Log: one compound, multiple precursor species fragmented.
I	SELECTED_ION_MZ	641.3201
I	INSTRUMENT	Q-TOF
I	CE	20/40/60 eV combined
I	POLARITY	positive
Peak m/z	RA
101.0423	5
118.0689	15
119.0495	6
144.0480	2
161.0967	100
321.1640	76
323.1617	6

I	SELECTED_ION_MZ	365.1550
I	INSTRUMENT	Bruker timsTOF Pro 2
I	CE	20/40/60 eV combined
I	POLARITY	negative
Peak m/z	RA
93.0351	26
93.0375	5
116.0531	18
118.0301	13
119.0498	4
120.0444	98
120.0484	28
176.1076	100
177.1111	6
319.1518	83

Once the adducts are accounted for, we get 320.1564 from 641.3201 as [2M+H]+; 320.1568 from 365.1550 as [M+HCOO]-.
FORMULA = C17H24N2O2S
FRAGMENTS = from the [2M+H]+ precursor, 161.0967 C11H13O+; 119.0495 C8H7O+; 118.0689 C5H12NS+; 101.0423 C5H9S+
SMILES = CC1(C)CC(NC(=O)NC2CCSCC2)c2ccccc2O1
